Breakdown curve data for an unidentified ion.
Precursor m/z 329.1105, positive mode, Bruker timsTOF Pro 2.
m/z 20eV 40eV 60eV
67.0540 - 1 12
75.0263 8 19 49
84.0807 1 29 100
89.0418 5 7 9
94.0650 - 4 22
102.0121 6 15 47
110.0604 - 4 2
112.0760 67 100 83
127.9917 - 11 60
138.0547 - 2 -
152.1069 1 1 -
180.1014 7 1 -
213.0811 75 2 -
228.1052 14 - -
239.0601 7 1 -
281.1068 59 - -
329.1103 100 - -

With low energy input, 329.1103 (C13H21N4O2S2+) is the prominent product ion; with high energy input, 84.0807 (C5H10N+) is.
{"adduct": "[M+H]+", "fragments": "281.1068 C12H17N4O2S+, 228.1052 C11H18NO2S+, 213.0811 C8H13N4OS+, 127.9917 C3H2N3OS+, 112.0760 C6H10NO+, 102.0121 C2H4N3S+, 94.0650 C6H8N+, 84.0807 C5H10N+", "formula": "C13H20N4O2S2", "smiles": "C1CC(C(=O)Nc2nncs2)CCN1C(=O)CC(C)SC"}
